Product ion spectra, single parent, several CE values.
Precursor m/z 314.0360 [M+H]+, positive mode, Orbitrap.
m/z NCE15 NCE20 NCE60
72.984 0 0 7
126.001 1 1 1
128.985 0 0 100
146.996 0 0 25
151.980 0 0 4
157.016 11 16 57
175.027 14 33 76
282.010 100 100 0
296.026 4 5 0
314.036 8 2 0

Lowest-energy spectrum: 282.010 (C11H9ClN3O2S+) on top. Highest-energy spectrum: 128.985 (C4H2ClN2O+) on top.
fragments: 282.010 C11H9ClN3O2S+, 157.016 C6H6ClN2O+, 128.985 C4H2ClN2O+
formula: C12H12ClN3O3S
smiles: C(C)n1cc(Cl)c(C(=O)Nc2ccsc2C(=O)OC)n1
